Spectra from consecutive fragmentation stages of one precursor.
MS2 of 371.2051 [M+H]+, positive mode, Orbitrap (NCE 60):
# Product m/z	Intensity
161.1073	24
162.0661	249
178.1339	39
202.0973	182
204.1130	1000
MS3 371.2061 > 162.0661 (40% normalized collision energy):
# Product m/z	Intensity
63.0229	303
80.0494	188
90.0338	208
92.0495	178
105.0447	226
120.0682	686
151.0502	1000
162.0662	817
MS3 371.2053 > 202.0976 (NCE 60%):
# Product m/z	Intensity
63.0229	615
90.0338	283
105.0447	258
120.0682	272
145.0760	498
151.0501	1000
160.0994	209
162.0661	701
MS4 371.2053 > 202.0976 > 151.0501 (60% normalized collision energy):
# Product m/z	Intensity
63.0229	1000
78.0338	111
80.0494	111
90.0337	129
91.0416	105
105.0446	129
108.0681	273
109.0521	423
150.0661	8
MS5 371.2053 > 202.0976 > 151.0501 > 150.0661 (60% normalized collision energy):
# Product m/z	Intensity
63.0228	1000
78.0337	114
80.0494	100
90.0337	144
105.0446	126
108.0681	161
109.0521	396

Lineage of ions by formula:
C18H26F3N4O+ -(C10H18F3N)-> C8H8N3O+
C18H26F3N4O+ -(C7H14F3N)-> C11H12N3O+
Formula	C18H25F3N4O
Smiles	O=C(NCc1ccnc(N2CCCC2)c1)NC1CCC(C(F)(F)F)CC1
